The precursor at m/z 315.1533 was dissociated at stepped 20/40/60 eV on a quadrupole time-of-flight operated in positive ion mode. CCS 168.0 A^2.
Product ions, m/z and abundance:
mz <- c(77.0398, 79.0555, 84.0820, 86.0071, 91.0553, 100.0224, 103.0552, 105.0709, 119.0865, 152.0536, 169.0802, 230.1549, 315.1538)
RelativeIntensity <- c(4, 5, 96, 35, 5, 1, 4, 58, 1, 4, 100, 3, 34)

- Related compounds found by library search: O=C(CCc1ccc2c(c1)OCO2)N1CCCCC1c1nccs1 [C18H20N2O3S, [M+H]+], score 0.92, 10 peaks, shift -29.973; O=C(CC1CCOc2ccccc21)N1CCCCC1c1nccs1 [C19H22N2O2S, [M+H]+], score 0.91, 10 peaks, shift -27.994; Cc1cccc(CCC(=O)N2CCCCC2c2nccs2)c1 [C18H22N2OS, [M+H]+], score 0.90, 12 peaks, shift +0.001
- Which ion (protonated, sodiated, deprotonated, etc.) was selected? [M+H]+
- Which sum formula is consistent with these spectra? C18H22N2OS
- For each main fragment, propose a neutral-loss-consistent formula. 169.0802 C8H13N2S+, 105.0709 C8H9+, 91.0553 C7H7+, 86.0071 C3H4NS+, 84.0820 C5H10N+
- Diagnostic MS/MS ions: 91.0553 = benzyl/tropylium, 84.0820 = tetrahydropyridinium (piperidine type), 77.0398 = phenyl
- Structure, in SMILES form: CC(CC(=O)N1CCCCC1c1nccs1)c1ccccc1
